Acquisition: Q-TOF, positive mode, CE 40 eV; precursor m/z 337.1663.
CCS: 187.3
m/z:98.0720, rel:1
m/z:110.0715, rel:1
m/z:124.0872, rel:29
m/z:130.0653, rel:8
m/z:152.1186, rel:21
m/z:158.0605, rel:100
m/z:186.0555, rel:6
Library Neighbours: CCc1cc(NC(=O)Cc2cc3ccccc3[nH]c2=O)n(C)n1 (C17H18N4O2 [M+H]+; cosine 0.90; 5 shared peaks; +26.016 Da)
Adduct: [M+H]+
Neutral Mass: 336.1586
Candidate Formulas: C19H20N4O2 (+1.2 ppm), C16H21FN4O3 (-2.2 ppm), C7H17F5N10 (+9.6 ppm), C17H30Cl2O2 (-9.7 ppm); 45 CHNOPSFCl formulas within 10 ppm
Formula: C19H20N4O2
Fragments: 186.0555 C11H8NO2+; 158.0605 C10H8NO+; 152.1186 C8H14N3+; 130.0653 C9H8N+; 124.0872 C6H10N3+
Rdbe: 12
Smiles: Cn1nc(C2CCC2)cc1NC(=O)Cc1cc2ccccc2[nH]c1=O
Name: N-(3-cyclobutyl-1-methyl-1H-pyrazol-5-yl)-2-(2-oxo-1,2-dihydroquinolin-3-yl)acetamide
